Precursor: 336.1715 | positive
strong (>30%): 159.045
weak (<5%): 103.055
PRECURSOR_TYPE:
[M+H]+
Candidate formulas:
C14H26ClF4NO (+1.0 ppm), C20H21N3O2 (+2.5 ppm), C10H19F2N9O2 (+3.7 ppm), C15H21F4N3O (+6.4 ppm), C17H22F5N (-9.0 ppm); 37 CHNOPSFCl formulas within 10 ppm
Formula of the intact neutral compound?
C20H21N3O2
Product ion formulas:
159.045 C10H7O2+, 103.055 C8H7+
Structure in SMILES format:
C1CN(C(=O)c2oc3ccccc3c2C)CCC1Nc1cccnc1
Instrument:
Bruker timsTOF Pro 2
Which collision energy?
40 eV
Collision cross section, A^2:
184.6
